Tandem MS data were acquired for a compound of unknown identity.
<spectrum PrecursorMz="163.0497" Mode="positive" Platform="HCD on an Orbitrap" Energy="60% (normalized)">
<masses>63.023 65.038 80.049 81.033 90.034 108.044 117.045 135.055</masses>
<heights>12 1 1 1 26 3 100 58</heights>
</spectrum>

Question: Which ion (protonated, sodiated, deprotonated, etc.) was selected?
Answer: [M+H]+
Question: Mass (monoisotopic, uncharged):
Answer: 162.0429
Question: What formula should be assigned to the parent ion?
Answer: C8H7N2O2+
Question: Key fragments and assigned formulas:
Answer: 135.055 C7H7N2O+, 117.045 C7H5N2+
Question: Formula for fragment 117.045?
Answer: C7H5N2+
Question: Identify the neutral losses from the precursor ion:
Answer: CO (carbon monoxide) to 135.055; CH2O2 (formic acid (or H2O + CO)) to 117.045
Question: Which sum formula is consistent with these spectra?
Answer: C8H6N2O2
Question: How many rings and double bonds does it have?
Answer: 7
Question: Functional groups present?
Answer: carboxylic acid, pyridine
Question: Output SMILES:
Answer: O=C(O)c1ccc2[nH]ccc2n1
Question: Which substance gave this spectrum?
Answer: 1H-pyrrolo[3,2-b]pyridine-5-carboxylic acid
